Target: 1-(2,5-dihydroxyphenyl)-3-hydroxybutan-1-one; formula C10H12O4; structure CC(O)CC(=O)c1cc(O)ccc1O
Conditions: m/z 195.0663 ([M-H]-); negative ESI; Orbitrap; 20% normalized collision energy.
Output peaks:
m/z RA
151.0397 100
177.0553 22
195.0656 5
